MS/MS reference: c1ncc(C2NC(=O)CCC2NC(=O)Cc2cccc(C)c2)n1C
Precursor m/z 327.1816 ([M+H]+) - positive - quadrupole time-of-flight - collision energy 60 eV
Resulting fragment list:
m/z: 105.0705 | relInt: 100 / m/z: 83.0607 | relInt: 54
m/z: 178.0986 | relInt: 30 / m/z: 136.0882 | relInt: 24
m/z: 109.0767 | relInt: 24 / m/z: 95.0610 | relInt: 23
m/z: 150.1032 | relInt: 18 / m/z: 77.0389 | relInt: 15
m/z: 103.0546 | relInt: 12 / m/z: 133.0768 | relInt: 11
m/z: 79.0548 | relInt: 10 / m/z: 119.0612 | relInt: 9
m/z: 124.0878 | relInt: 9 / m/z: 96.0683 | relInt: 8
m/z: 107.0612 | relInt: 8 / m/z: 134.0734 | relInt: 7
CCS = 174.8
